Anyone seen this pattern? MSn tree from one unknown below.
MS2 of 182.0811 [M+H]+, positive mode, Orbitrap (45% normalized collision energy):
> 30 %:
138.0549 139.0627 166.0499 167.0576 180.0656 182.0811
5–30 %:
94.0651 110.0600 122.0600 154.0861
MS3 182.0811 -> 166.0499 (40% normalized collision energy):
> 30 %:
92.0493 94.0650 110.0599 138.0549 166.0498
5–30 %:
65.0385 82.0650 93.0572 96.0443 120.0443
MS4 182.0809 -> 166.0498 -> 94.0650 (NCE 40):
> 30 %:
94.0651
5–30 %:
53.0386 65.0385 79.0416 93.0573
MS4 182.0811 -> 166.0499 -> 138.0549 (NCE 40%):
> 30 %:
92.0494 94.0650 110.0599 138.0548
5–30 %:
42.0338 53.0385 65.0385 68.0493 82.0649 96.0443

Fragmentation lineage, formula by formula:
C9H12NO3+ -(CH4)-> C8H8NO3+ -(C2O3)-> C6H8N+
C9H12NO3+ -(CH4)-> C8H8NO3+ -(CO)-> C7H8NO2+
Determine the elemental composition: C9H11NO3
Putative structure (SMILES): c1c(C(=O)O)cn(C)c(=O)c1CC
